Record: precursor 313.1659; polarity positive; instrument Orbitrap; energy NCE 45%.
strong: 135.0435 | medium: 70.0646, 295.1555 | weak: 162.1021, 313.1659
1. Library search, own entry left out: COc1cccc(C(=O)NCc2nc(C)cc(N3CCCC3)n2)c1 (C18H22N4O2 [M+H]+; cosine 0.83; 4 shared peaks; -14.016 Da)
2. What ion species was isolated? [M+H]+
3. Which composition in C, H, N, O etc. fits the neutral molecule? C17H20N4O2
4. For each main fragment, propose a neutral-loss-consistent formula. 295.1555 C17H19N4O+; 135.0435 C8H7O2+; 70.0646 C4H8N+
5. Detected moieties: amide, methoxy, benzene ring, pyrrolidine, pyrimidine
6. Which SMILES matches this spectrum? c1cnc(CNC(=O)c2ccccc2OC)nc1N1CCCC1
